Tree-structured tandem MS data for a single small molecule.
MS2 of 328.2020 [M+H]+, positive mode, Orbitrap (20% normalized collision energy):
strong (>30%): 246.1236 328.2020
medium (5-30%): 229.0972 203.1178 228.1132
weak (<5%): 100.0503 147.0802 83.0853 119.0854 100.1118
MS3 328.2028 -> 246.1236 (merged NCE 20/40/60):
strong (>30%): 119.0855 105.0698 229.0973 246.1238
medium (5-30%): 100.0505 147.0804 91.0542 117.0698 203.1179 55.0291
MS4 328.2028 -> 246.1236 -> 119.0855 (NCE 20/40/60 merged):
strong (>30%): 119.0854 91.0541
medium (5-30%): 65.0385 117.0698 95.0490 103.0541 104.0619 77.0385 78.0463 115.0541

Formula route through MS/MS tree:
C19H26N3O2+ -(C6H10)-> C13H16N3O2+ -(C4H5N3O2)-> C9H11+
Elemental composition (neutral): C19H25N3O2. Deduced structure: c1(CCc2nc(CC(=O)NC3CCCCC3)no2)cccc(C)c1. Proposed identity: N-cyclohexyl-2-{5-[2-(3-methylphenyl)ethyl]-1,2,4-oxadiazol-3-yl}acetamide.
